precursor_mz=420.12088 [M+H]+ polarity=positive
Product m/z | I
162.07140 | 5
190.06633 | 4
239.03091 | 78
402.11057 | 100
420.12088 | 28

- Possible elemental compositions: C20H22FN3O2S2 (-0.3 ppm), C14H22ClN7O4S (-1.5 ppm), C11H19F6N3O7 (+2.1 ppm), C15H17N9O4S (+2.8 ppm), C16H22ClF4NO5 (+3.2 ppm); 98 CHNOPSFCl formulas within 5 ppm
- State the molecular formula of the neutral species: C20H22FN3O2S2
- Characteristic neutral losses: H2O (water) to 402.11057
- functional_groups: amide, alcohol, benzene ring, pyrrolidine, thiophene, thiazole, aryl fluoride
- Proposed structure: CCN(CC)c1nc2sc(C(=O)N3CCC(O)(c4ccc(F)cc4)C3)cc2s1
- Instrument: Orbitrap ID-X
- CE: NCE 15
